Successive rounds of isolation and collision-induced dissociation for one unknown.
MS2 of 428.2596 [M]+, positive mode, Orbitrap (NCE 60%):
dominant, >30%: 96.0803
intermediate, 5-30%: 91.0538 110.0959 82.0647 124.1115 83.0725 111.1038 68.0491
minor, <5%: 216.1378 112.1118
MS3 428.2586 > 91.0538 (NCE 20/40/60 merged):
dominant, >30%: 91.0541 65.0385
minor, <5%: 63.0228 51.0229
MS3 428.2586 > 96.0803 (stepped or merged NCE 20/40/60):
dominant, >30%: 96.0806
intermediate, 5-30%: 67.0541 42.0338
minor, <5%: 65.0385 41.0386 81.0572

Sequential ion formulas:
C29H34NO2+ -(C22H27NO2)-> C7H7+
1. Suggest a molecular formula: C29H34NO2+
2. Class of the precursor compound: Diphenylmethanes
3. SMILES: C1CC2(C(O)(c3ccccc3)c3ccccc3)CC[N+]1(CCOCc1ccccc1)CC2
4. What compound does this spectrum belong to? Umeclidinium
